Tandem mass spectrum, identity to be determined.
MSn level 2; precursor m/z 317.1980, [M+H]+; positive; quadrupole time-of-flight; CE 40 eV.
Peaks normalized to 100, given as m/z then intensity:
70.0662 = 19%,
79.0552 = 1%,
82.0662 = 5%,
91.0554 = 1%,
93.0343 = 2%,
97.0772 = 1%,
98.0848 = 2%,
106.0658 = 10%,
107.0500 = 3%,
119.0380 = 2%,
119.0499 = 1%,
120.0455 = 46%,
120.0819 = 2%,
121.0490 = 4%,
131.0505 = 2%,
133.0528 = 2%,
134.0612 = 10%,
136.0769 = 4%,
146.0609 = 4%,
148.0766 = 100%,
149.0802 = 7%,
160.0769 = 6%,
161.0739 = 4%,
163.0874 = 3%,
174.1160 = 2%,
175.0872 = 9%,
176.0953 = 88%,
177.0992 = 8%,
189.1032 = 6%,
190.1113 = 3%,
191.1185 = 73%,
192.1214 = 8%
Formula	C17H24N4O2
Smiles	N1(c2ccccc2O)CCN(Cc2noc(C(C)(C)C)n2)CC1
